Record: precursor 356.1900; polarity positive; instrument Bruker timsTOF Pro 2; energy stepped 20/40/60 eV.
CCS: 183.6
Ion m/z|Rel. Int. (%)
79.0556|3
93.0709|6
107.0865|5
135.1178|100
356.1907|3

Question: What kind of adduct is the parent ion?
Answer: [M+H]+
Question: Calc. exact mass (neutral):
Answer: 355.1817
Question: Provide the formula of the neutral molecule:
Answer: C18H29NO4S
Question: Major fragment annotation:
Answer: 135.1178 C10H15+; 107.0865 C8H11+; 93.0709 C7H9+
Question: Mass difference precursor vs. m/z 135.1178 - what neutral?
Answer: C8H15NO4S
Question: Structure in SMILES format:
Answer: CC1OCCC1S(=O)(=O)C(C)C(=O)NC12CC3CC(CC(C3)C1)C2
